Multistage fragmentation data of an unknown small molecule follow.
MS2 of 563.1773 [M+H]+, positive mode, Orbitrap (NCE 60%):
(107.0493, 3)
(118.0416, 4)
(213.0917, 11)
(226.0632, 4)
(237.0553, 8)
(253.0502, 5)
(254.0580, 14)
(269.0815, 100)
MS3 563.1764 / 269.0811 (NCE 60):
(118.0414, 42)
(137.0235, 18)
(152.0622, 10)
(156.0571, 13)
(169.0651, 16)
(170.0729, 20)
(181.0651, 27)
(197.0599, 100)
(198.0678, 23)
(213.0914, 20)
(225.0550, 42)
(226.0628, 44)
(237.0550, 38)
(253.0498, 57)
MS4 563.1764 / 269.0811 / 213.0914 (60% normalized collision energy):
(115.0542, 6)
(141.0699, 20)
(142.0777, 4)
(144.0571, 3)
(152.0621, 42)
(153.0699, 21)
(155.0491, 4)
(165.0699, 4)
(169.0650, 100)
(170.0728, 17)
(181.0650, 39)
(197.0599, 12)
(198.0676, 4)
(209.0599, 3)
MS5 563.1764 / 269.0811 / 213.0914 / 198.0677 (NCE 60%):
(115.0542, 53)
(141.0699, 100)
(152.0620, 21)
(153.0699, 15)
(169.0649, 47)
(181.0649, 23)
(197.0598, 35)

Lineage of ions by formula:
C27H31O13+, minus C11H18O9 gives C16H13O4+, minus C2O2 gives C14H13O2+, minus CH3 gives C13H10O2+
{"formula": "C27H30O13", "class": "Isoflavonoids / Isoflavonoid O-glycosides", "np_class": "Shikimates and Phenylpropanoids; Isoflavonoids", "smiles": "COc1ccc(-c2coc3cc(OC4OC(CO)C(O)C(O)C4OC4OCC(O)(CO)C4O)ccc3c2=O)cc1", "name": "Glycyroside"}
